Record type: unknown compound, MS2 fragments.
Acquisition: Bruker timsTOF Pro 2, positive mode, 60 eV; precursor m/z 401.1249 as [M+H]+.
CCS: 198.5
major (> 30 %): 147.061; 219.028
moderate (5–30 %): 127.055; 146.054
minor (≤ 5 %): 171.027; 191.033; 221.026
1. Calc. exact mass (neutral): 400.1169
2. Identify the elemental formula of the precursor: C20H19F2N4OS+
3. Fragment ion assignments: 219.028 C12H8FOS+
4. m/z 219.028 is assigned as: C12H8FOS+
5. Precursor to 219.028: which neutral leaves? C8H11FN4
6. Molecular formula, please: C20H18F2N4OS
7. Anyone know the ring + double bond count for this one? 13
8. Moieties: amide, benzene ring, piperazine, thiophene, pyrimidine, aryl fluoride
9. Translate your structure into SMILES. Cc1cc(C(=O)N2CCN(c3ncc(F)cn3)CC2)sc1-c1ccc(F)cc1
10. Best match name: 5-fluoro-2-{4-[5-(4-fluorophenyl)-4-methylthiophene-2-carbonyl]piperazin-1-yl}pyrimidine
